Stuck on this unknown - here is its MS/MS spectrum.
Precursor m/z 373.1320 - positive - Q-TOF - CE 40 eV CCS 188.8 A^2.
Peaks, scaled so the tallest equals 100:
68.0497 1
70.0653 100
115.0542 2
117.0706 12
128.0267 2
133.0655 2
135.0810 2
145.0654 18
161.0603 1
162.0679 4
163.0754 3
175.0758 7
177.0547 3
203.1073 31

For [M+H]+ the neutral molecule weighs 373.1320 - 1.0073 = 372.1247.
Taking C20H21ClN2O3 from the 113 candidates at 10 ppm (+1.8 ppm error, RDBE 11).
Main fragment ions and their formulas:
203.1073 C13H15O2+, loss of C7H7ClN2O
175.0758 C11H11O2+, loss of C9H11ClN2O
145.0654 C10H9O+, loss of C10H13ClN2O2
117.0706 C9H9+, loss of C11H13ClN2O3
70.0653 C4H8N+, loss of C16H14ClNO3; pyrrolinium (proline/pyrrolidine immonium)
Fragment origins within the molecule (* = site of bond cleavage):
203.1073 *CCCC(*)c1ccc2c(c1)OCCCO2
175.0758 *CC(*)c1ccc2c(c1)OCCCO2
70.0653 *C1CCCN1*
Conclusion: N-(3-chlorophenyl)-2-(3,4-dihydro-2H-1,5-benzodioxepin-7-yl)pyrrolidine-1-carboxamide, C20H21ClN2O3, C1CCN(C(=O)Nc2cccc(Cl)c2)C1c1ccc2c(c1)OCCCO2.
